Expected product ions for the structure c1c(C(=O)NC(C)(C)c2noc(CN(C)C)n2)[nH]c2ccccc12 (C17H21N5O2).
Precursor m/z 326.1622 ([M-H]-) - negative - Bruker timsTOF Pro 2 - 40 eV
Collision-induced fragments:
68.002/5.2
116.050/7.2
121.064/2.1
126.067/100.0
165.114/5.5
174.067/3.1
223.100/20.4
